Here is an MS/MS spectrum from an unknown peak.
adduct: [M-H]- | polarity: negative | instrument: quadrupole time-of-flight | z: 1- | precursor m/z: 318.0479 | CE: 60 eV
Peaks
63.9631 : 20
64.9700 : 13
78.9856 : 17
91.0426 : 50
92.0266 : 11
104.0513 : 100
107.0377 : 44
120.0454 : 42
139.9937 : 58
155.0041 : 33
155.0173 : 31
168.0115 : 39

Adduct [M-H]- -> M = 318.0479 + 1.0073 = 319.0552 Da
72 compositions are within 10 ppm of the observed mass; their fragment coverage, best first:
C10H11F2N5O3S +0.3 ppm, 100%
C12H17NO5S2 +1.1 ppm, 100%
C14H14N3O2PS +2.3 ppm, 100%
Parsimony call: C12H17NO5S2 (+1.1 ppm, RDBE 5) beats C10H11F2N5O3S, which covers the fragments equally but needs more heteroatom kinds.
Taking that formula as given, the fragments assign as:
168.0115 C7H6NO2S-, loss of C5H10O3S
155.0173 C7H7O2S-, loss of C5H9NO3S
139.9937 C6H4O2S-, loss of C6H12NO3S
78.9856 CH3O2S-, loss of C11H13NO3S
64.9700 HO2S-, loss of C12H15NO3S
63.9631 O2S-, loss of C12H16NO3S
Our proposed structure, CS(=O)(=O)c1ccc(S(=O)(=O)NCC2CCCO2)cc1, matches the formula C12H17NO5S2.
